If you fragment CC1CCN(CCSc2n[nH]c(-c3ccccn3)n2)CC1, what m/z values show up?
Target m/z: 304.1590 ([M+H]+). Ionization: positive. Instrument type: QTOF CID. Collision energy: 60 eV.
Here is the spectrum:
69.0698 136 "C5H9+" | 70.0658 27 "C4H8N+" | 78.0339 209 "C5H4N+" | 79.0423 28 "C5H5N+" | 83.0862 29 "C6H11+" | 84.0811 616 "C5H10N+" | 96.0810 47 "C6H10N+" | 98.0979 35 "C6H12N+" | 105.0454 746 | 124.1132 38 "C8H14N+" | 126.1286 999 "C8H16N+"
